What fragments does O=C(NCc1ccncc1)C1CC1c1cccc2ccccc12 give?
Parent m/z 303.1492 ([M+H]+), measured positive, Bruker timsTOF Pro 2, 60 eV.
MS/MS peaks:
m/z:80.050; rel:20; ann:C5H6N+ / m/z:92.050; rel:9; ann:C6H6N+ / m/z:93.058; rel:29; ann:C6H7N+ / m/z:107.061; rel:15; ann:C6H7N2+ / m/z:141.071; rel:11; ann:C11H9+ / m/z:151.055; rel:42; ann:C12H7+ / m/z:152.063; rel:97; ann:C12H8+ / m/z:165.071; rel:100; ann:C13H9+ / m/z:167.085; rel:29; ann:C13H11+ / m/z:176.063; rel:79; ann:C14H8+ / m/z:177.070; rel:58; ann:C14H9+ / m/z:194.073; rel:7; ann:C14H10O+
